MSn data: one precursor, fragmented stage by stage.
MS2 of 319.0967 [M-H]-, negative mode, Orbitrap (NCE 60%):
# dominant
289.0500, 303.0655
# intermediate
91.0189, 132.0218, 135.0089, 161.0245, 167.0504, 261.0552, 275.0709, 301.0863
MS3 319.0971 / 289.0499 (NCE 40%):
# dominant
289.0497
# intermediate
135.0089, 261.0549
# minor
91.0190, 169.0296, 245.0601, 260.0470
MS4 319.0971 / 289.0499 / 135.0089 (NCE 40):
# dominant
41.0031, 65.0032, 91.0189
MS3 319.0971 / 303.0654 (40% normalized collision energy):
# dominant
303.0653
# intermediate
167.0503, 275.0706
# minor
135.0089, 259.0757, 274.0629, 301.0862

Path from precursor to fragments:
C20H15O4-, minus C2H6 gives C18H9O4-
C20H15O4-, minus CH4 gives C19H11O4-
What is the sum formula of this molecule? C20H16O4
What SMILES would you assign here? CC1(C)C=Cc2cc(-c3coc4cc(O)ccc4c3=O)ccc2O1
Name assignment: Corylin
